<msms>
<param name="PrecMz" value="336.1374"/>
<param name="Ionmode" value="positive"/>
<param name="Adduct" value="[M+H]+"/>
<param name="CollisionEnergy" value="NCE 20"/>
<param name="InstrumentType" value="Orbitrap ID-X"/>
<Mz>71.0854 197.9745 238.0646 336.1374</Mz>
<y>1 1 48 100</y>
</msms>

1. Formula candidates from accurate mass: C16H21N3O3S (-0.7 ppm), C9H15F6N7 (+2.4 ppm), C12H24ClF2NO5 (-2.9 ppm), C9H24ClFN5O3P (+3.6 ppm), C17H22NO4P (+4.4 ppm); 31 CHNOPSFCl formulas within 5 ppm
2. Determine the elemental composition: C16H21N3O3S
3. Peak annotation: 238.0646 C10H12N3O2S+
4. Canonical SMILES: CCC(CC)C(=O)Nc1nnc(-c2ccc(OC)c(OC)c2)s1
5. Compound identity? N-[5-(3,4-dimethoxyphenyl)-1,3,4-thiadiazol-2-yl]-2-ethylbutanamide
